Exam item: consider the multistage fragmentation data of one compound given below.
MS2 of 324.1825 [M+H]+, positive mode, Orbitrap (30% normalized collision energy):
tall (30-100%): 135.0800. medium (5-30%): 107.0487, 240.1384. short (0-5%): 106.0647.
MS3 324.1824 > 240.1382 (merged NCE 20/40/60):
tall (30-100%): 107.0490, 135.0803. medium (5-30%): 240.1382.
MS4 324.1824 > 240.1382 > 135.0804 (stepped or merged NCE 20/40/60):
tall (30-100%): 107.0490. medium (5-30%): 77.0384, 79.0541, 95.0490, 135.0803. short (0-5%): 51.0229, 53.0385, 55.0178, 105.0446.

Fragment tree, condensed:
C18H22N5O+ -(C2H4N4)-> C16H18NO+ -(C7H7N)-> C9H11O+
{"formula": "C18H21N5O", "smiles": "CCOc1ccc(CNc2ccc(CNc3ncn[nH]3)cc2)cc1"}
